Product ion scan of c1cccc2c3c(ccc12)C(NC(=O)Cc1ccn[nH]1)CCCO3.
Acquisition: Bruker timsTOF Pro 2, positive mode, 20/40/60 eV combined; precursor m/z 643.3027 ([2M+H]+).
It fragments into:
[197.0972,100]|[322.1551,25]|[126.0665,11]|[179.0862,5]|[109.0408,2]
Ion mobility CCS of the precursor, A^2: 243.5
